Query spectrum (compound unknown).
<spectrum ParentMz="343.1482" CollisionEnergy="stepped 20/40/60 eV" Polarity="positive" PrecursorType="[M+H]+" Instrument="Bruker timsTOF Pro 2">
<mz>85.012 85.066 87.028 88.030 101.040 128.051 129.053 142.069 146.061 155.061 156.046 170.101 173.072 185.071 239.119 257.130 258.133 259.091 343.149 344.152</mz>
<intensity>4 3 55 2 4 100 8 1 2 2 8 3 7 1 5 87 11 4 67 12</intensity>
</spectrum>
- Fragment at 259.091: C14H15N2OS+
- Proposed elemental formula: C19H22N2O2S
- Hydrogen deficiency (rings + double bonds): 10
- What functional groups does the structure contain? amide, thioether, benzene ring, pyridine
- Structural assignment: O=C(c1ccc2ccccc2n1)N(CC1CCCO1)C1CCSC1
